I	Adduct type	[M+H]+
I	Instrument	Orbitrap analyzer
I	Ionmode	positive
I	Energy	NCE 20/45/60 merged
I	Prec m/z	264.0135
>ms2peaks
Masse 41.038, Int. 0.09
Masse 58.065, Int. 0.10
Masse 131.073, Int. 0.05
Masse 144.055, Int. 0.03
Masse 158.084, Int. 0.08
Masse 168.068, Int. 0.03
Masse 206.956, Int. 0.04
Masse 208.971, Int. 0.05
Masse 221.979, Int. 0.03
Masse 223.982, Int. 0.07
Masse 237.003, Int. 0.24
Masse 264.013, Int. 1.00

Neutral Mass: 263.0058
Formula: C11H10BrN3
Rdbe: 8
Groups: aniline nitrogen; benzene ring; pyrimidine; aryl bromide
Smiles: C=CCNc1ncnc2ccc(Br)cc12
Name: SMER28
